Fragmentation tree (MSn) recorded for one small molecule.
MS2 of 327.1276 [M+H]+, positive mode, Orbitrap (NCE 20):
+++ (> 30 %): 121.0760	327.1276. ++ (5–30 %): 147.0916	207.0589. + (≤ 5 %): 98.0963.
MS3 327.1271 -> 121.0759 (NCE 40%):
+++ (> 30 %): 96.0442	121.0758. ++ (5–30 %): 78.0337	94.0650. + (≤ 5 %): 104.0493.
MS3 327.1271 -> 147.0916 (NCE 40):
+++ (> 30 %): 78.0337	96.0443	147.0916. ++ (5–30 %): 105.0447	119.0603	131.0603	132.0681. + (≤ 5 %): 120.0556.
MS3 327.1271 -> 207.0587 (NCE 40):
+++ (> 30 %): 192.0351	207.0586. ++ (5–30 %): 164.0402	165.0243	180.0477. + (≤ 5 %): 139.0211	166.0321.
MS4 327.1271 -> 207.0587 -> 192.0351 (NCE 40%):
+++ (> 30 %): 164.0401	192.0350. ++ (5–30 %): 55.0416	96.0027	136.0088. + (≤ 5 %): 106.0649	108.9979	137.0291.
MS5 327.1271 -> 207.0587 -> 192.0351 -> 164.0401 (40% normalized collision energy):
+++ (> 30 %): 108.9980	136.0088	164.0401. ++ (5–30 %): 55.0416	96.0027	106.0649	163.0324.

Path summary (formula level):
C17H19N4OS+ -(C10H10N2OS)-> C7H9N2+
C17H19N4OS+ -(C8H8N2OS)-> C9H11N2+
C17H19N4OS+ -(C7H8N2)-> C10H11N2OS+ -(CH3)-> C9H8N2OS+ -(CO)-> C8H8N2S+
Formula: C17H18N4OS
Smiles: COc1ccc2sc(N3CCN(c4ccccn4)CC3)nc2c1
Name: 5-methoxy-2-[4-(pyridin-2-yl)piperazin-1-yl]-1,3-benzothiazole
